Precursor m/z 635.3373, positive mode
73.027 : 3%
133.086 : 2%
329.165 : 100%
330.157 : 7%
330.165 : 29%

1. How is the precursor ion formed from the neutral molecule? [2M+Na]+
2. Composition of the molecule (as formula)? C17H23FN2O2
3. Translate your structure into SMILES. C1COCCC12CC2NC(=O)NC(C)c1ccc(F)cc1C
4. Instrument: Bruker timsTOF Pro 2
5. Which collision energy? 60 eV
6. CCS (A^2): 248.1
